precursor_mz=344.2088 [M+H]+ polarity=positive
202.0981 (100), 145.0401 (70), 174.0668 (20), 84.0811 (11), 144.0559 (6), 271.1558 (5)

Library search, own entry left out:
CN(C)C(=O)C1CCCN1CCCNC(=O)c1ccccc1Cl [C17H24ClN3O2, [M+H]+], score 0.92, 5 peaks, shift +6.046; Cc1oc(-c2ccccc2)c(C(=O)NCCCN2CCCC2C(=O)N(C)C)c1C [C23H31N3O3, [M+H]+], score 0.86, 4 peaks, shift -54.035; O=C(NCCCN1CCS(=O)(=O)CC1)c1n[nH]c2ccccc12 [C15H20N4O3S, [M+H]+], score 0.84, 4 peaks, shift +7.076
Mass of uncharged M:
343.2008
Top-ranked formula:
C18H25N5O2
Peak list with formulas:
202.0981 C11H12N3O+; 174.0668 C9H8N3O+; 145.0401 C8H5N2O+; 144.0559 C8H6N3+; 84.0811 C5H10N+
Any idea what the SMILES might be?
CN(C)C(=O)C1CCCN1CCCNC(=O)c1n[nH]c2ccccc12
Instrument:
Bruker timsTOF Pro 2
Energy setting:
40 eV
CCS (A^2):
184.8
